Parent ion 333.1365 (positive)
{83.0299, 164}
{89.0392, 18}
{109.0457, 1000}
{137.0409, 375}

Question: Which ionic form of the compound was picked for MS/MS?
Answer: [M+H]+
Question: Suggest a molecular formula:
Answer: C16H17FN4O3
Question: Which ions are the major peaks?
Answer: 137.0409 C8H6FO+; 109.0457 C7H6F+
Question: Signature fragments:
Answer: 109.0457 = fluorobenzyl
Question: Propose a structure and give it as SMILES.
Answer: Cc1cc(F)ccc1C(=O)N1CC2COCC2(c2nnc(N)o2)C1
Question: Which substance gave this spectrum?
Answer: 5-[(3aS,6aS)-5-(4-fluoro-2-methylbenzoyl)-hexahydro-1H-furo[3,4-c]pyrrol-3a-yl]-1,3,4-oxadiazol-2-amine
Question: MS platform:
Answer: Bruker timsTOF Pro 2
Question: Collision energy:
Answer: 60 eV
Question: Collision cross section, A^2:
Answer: 173.8
